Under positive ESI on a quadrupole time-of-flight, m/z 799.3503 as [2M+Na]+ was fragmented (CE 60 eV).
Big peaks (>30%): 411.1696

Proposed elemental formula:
C21H25FN2O4
Determine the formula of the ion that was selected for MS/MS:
C42H50F2N4NaO8+
Rings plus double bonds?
10
